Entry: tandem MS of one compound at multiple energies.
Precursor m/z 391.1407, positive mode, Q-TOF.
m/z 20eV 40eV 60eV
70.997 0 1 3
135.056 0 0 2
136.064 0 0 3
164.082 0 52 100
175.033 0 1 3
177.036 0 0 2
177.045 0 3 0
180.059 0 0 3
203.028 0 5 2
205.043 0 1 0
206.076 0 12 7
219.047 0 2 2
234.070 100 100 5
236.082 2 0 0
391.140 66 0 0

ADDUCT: [M+H]+
FORMULA: C19H20F2N4OS
SMILES: Cc1nn(C)c(=O)c(-c2nc(CN(C)Cc3c(F)cccc3F)cs2)c1C
